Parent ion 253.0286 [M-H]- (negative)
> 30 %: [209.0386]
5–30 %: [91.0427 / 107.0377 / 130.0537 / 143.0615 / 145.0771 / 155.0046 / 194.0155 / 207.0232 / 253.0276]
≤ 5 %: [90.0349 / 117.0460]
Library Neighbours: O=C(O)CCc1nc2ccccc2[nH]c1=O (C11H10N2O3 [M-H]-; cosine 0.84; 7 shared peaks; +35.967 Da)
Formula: C10H10N2O4S
Fragments: 209.0386 C9H9N2O2S-, 145.0771 C9H9N2-, 130.0537 C8H6N2-
Rdbe: 7
Smiles: O=C(O)CCC1=NS(=O)(=O)c2ccccc2N1
Instrument: Orbitrap ID-X, MSn scans merged into one pseudo-MS2
Collision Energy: merged NCE 20/40/45/60
